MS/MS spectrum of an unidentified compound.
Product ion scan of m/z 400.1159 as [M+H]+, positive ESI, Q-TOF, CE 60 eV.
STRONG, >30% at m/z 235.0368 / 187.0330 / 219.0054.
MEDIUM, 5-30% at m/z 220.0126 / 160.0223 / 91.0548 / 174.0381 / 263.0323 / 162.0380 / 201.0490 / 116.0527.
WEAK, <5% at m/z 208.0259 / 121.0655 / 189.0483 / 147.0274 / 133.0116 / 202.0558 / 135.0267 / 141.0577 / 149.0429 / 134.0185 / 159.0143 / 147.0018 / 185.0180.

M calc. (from [M+H]+): 400.1159 - 1.0073 = 399.1086 Da
Candidate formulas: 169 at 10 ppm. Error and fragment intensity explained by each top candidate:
C18H26NO3PS2 -1.4 ppm, 100%
C19H26ClNO2S2 -1.8 ppm, 100%
C18H15F2N7S +2.1 ppm, 99%
C20H21N3O2S2 +2.8 ppm, 100%
Result: C20H21N3O2S2 (+2.8 ppm, RDBE 12). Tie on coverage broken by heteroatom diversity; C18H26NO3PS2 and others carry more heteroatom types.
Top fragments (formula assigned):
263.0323 C12H11N2OS2+, loss of C8H11NO
235.0368 C11H11N2S2+, loss of C9H11NO2
219.0054 C10H7N2S2+, loss of C10H15NO2
187.0330 C10H7N2S+, loss of C10H15NO2S
174.0381 C10H8NS+, loss of C10H14N2O2S
160.0223 C9H6NS+, loss of C11H16N2O2S
91.0548 C7H7+, loss of C13H15N3O2S2; benzyl/tropylium
Match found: C20H21N3O2S2 / COc1ccccc1CNC(=O)CSc1ncnc2sc3c(c12)CCCC3
